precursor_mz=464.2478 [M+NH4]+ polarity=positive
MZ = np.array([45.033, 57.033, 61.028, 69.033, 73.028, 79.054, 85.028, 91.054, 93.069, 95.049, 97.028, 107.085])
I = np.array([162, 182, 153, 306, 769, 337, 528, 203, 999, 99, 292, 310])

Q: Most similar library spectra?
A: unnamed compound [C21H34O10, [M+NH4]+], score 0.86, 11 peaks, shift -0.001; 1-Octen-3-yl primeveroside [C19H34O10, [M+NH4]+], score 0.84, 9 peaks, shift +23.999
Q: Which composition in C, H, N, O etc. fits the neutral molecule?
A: C21H34O10
Q: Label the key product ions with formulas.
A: 107.085 C8H11+; 93.069 C7H9+; 85.028 C4H5O2+; 79.054 C6H7+; 73.028 C3H5O2+
Q: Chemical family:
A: Terpene glycosides
Q: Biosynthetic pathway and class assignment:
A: Terpenoids > Monoterpenoids > Pinane monoterpenoids
Q: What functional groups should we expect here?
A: alcohol, glycoside
Q: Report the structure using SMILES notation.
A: CC1(C)C2CC=C(COC3OC(COC4OCC(O)C(O)C4O)C(O)C(O)C3O)C1C2
Q: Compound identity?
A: [(1S,5R)-6,6-Dimethylbicyclo[3.1.1]hept-2-en-2-yl]methyl 6-O-alpha-L-arabinopyranosyl-beta-D-glucopyranoside
Q: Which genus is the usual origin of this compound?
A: Rhodiola
Q: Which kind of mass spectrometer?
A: Orbitrap ID-X
Q: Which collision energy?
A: NCE 60%
